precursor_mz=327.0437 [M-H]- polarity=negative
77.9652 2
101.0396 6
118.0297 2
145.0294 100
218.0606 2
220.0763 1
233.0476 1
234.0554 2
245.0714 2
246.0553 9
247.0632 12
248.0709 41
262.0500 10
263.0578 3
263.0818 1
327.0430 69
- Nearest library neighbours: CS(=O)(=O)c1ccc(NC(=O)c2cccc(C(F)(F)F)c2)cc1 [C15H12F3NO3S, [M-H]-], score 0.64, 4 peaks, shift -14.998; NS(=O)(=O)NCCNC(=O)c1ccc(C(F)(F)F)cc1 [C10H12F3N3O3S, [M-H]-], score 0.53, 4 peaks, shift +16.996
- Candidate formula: C16H12N2O4S
- Top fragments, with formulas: 248.0709 C16H10NO2-; 247.0632 C16H9NO2-; 246.0553 C16H8NO2-
- Chemical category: Naphthoquinones
- Connectivity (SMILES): NS(=O)(=O)c1ccc(NC2=CC(=O)c3ccccc3C2=O)cc1
- MS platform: Orbitrap ID-X, MSn scans merged into one pseudo-MS2
- Collision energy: merged NCE 20/40/45/60
